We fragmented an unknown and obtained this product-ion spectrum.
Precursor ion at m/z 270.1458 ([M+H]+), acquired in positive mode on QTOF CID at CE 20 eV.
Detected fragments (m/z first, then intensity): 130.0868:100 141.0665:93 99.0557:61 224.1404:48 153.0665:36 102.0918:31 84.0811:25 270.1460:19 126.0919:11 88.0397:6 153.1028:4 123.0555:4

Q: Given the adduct [M+H]+, what is the neutral mass? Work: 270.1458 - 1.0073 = 269.1385 Da.
Searched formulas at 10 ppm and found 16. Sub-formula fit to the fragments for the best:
C9H20FN3O5 -0.7 ppm, 39%
C10H24NO5P -2.5 ppm, 39%
C12H19N3O4 +3.6 ppm, 100%
C7H17F2N7O2 -9.9 ppm, 68%
On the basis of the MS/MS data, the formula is C12H19N3O4 (+3.6 ppm; 5 rings and double bonds).
Fragment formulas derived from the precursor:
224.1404 C11H18N3O2+, loss of formic acid (or H2O + CO) (CH2O2)
153.0665 C7H9N2O2+, loss of C5H11NO2
141.0665 C6H9N2O2+, loss of C6H11NO2
130.0868 C6H12NO2+, loss of C6H8N2O2
102.0918 C5H12NO+, loss of C7H8N2O3
99.0557 C4H7N2O+, loss of C8H13NO3
84.0811 C5H10N+, loss of C7H10N2O4
Possible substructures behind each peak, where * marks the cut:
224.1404 *C(CCC)NCCC(=O)Nc1cc(C)on1
153.0665 *CCC(=O)Nc1cc(C)on1
141.0665 *CC(=O)Nc1cc(C)on1
130.0868 *CNC(CCC)C(=O)O
Here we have 2-({2-[(5-methyl-1,2-oxazol-3-yl)carbamoyl]ethyl}amino)pentanoic acid, C12H19N3O4, whose SMILES is CCCC(NCCC(=O)Nc1cc(C)on1)C(=O)O.
